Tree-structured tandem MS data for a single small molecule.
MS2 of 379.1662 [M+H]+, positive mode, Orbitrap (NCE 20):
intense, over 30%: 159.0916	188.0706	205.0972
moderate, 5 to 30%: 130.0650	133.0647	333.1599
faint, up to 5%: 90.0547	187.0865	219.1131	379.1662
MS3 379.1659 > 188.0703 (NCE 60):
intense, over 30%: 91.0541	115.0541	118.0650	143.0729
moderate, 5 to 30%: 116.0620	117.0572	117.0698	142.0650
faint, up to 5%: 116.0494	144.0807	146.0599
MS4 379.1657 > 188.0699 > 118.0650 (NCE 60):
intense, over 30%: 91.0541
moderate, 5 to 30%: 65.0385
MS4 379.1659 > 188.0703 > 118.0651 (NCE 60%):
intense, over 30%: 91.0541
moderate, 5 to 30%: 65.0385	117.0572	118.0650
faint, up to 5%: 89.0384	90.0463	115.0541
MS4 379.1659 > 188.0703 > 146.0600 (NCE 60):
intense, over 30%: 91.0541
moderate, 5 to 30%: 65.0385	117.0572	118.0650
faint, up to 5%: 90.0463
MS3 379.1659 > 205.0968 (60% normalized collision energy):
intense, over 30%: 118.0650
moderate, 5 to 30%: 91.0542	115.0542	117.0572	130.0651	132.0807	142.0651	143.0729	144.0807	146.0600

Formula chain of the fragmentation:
C22H23N2O4+ -(C11H13NO2)-> C11H10NO2+ -(C3H2O2)-> C8H8N+
C22H23N2O4+ -(C11H13NO2)-> C11H10NO2+ -(C3H2O2)-> C8H8N+
C22H23N2O4+ -(C11H13NO2)-> C11H10NO2+ -(C2H2O)-> C9H8NO+
C22H23N2O4+ -(C11H10O2)-> C11H13N2O2+
FORMULA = C22H22N2O4
CLASS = Organic acids and derivatives / Carboxylic acids and derivatives
SMILES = c1ccc2c(CC(NC(=O)CCc3ccc4c(c3)CCO4)C(=O)O)c[nH]c2c1
